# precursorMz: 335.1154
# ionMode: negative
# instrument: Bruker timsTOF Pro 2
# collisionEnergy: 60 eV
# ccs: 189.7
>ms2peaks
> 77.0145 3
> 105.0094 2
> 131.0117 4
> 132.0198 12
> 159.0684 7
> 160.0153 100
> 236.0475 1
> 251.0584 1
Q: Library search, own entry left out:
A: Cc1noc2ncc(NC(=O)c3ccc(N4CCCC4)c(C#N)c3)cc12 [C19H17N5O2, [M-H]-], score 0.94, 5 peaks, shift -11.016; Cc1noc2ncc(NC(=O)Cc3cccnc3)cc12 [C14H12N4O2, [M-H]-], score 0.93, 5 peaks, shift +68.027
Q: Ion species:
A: [M-H]-
Q: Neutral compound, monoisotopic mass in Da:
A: 336.1222
Q: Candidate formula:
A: C18H16N4O3
Q: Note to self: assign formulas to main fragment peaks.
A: 160.0153 C7H2N3O2-; 132.0198 C6H2N3O-
Q: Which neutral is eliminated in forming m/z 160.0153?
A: C11H13NO
Q: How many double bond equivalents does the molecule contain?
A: 13
Q: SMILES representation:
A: Cc1noc2ncc(NC(=O)c3ccc(NC(=O)C4CC4)cc3)cc12
